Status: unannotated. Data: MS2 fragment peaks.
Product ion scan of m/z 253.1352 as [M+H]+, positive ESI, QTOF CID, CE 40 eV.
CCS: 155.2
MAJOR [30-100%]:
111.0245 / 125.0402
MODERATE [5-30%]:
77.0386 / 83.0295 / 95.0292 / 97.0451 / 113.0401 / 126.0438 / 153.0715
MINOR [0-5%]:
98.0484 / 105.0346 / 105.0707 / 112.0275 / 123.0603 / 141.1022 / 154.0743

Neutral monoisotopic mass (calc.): 252.1274
What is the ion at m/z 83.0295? C5H4F+
For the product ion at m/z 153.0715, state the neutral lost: C4H8N2O
Marker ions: 77.0386 = phenyl
Anyone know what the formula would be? C13H17FN2O2
What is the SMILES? C=CCNC(=O)NC(C)COc1ccccc1F
